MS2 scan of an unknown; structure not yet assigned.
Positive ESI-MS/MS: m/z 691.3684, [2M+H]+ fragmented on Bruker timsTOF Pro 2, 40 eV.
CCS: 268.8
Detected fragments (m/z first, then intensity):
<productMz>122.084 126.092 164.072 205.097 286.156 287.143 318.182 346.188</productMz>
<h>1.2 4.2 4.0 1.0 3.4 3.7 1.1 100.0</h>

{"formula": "C17H23N5O3", "smiles": "COC1CN(C(=O)c2cc(O)nc(C(C)C)c2)CC1c1cn(C)nn1"}
